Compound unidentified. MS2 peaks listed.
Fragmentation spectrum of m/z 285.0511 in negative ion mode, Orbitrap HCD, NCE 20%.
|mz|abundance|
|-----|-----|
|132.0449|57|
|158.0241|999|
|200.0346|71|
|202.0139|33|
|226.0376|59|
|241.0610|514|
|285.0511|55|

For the [M-H]- case the neutral comes to 285.0511 + 1.0073 = 286.0584 Da.
Entry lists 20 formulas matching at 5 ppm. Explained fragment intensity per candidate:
C9H11ClN6O3 +0.9 ppm, 66%
C12H12F2N2O2S -1.3 ppm, 100%
C14H10N2O5 -2.1 ppm, 100%
C13H16FO2PS -3.1 ppm, 33%
C7H15FN4O3S2 +4.9 ppm, 61%
Parsimony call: C14H10N2O5 (-2.1 ppm, RDBE 11) beats C12H12F2N2O2S, which covers the fragments equally but needs more heteroatom kinds.
Formulas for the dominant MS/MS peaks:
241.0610 C13H9N2O3-, loss of carbon dioxide (CO2)
226.0376 C12H6N2O3-, loss of C2H3O2
202.0139 C10H4NO4-, loss of C4H5NO
158.0241 C9H4NO2-, loss of C5H5NO3
132.0449 C8H6NO-, loss of C6H3NO4
For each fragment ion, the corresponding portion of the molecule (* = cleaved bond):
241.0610 *c1cc2cc(NC(=O)c3cc(C)no3)ccc2o1
226.0376 *c1cc(C(=O)Nc2ccc3oc(*)cc3c2)on1
202.0139 *C(=O)Nc1ccc2oc(C(=O)O)cc2c1
132.0449 *Nc1ccc2oc(*)cc2c1
Output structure Cc1cc(C(=O)Nc2ccc3oc(C(=O)O)cc3c2)on1, formula C14H10N2O5.
